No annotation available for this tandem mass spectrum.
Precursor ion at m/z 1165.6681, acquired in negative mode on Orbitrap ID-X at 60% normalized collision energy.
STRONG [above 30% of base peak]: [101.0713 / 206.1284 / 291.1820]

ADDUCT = [M+HCOO]-
NEUTRAL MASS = 1120.6698
PRECURSOR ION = C63H85N14O8-
FORMULA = C62H84N14O6
RDBE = 28
GROUPS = amide, lactam, secondary amine, benzene ring, pyrrolidine
SMILES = CNC(C)C(=O)NC1CCCCC2CCC(C(=O)NC(c3ccccc3)c3cn(CCCCc4ccc(CCCCn5cc(C(NC(=O)C6CCC7CCCCC(NC(=O)C(C)NC)C(=O)N76)c6ccccc6)nn5)cc4)nn3)N2C1=O
